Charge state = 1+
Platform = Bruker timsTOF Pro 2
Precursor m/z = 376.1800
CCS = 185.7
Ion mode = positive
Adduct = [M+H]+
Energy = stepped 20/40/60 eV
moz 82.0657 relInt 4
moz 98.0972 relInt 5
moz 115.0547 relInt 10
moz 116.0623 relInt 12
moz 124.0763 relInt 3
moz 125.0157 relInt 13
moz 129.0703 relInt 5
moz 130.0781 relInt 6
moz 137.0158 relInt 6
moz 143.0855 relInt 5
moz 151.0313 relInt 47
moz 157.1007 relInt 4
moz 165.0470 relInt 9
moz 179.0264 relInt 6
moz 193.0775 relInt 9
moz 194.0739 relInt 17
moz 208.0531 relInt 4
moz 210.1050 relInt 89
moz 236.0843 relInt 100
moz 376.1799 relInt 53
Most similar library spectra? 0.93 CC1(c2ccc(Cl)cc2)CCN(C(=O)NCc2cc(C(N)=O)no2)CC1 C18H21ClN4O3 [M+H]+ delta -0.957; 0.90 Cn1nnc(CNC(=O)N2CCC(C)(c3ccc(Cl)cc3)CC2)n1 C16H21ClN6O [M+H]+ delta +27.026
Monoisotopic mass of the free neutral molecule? 375.1714
Empirical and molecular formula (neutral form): C20H26ClN3O2
For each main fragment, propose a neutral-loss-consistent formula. 236.0843 C13H15ClNO+, 210.1050 C12H17ClN+, 151.0313 C9H8Cl+
Tentative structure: Cc1noc(C)c1CCNC(=O)N1CCC(C)(c2ccc(Cl)cc2)CC1
